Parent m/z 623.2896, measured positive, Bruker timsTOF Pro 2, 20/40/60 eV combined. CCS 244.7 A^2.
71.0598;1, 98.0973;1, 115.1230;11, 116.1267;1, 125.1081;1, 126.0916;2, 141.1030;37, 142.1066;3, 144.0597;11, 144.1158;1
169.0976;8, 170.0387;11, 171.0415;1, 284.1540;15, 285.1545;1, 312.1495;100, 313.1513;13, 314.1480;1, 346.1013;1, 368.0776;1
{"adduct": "[2M+H]+", "formula": "C13H21N5O2S", "rdbe": "6", "smiles": "CC(C)c1nnc(NC(=O)N2CCNC(=O)C2C(C)C)s1", "name": "3-oxo-2-(propan-2-yl)-N-[5-(propan-2-yl)-1,3,4-thiadiazol-2-yl]piperazine-1-carboxamide"}
